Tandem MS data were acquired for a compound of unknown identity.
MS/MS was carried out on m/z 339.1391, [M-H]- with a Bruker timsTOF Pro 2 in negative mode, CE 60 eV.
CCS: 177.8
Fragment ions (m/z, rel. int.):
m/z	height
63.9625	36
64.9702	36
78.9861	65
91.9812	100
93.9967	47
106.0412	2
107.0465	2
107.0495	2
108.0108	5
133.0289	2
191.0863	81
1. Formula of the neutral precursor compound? C16H24N2O4S
2. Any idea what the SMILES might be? COc1ccccc1CC(=O)N1CCCCC1CNS(C)(=O)=O
